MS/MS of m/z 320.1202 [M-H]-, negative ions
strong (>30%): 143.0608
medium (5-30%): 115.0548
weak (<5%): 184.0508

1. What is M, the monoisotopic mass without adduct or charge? 321.1277
2. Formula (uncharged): C19H16FN3O
3. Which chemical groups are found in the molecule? amide, benzene ring, pyrazole, aryl fluoride
4. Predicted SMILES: O=C(NC1CCc2ccc(F)cc21)c1cn[nH]c1-c1ccccc1
5. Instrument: Orbitrap ID-X
6. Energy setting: NCE 60
